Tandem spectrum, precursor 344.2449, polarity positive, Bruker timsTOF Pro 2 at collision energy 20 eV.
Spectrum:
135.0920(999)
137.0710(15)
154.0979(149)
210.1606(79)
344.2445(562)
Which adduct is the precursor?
[M+H]+
What's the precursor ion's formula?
C19H30N5O+
Precursor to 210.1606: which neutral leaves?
C8H10N2
Composition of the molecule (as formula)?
C19H29N5O
double_bond_equivalents:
8
Best-matching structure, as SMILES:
CC(C)c1cc(C(=O)NC2CCCc3c2cnn3C)nn1C(C)(C)C
